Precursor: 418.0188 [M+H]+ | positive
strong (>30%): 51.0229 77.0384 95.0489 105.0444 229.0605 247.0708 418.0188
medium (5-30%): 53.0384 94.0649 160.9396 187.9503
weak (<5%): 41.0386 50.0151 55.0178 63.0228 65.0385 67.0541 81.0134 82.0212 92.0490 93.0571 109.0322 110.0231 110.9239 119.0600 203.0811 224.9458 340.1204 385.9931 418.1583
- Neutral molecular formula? C18H13BrFN3O3
- Formula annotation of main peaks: 229.0605 C12H9N2O3+, 203.0811 C11H11N2O2+, 187.9503 C6H4BrFN+, 110.0231 C5H4NO2+, 77.0384 C6H5+
- Characteristic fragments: 77.0384 = phenyl
- Any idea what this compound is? N-(4-bromo-2-fluorophenyl)-4-methoxy-6-oxo-1-phenyl-1,6-dihydropyridazine-3-carboxamide
- Suggested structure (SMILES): COc1cc(=O)n(-c2ccccc2)nc1C(=O)Nc1ccc(Br)cc1F
- Instrument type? Orbitrap ID-X, MSn scans merged into one pseudo-MS2
- Collision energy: merged NCE 20/40/45/60
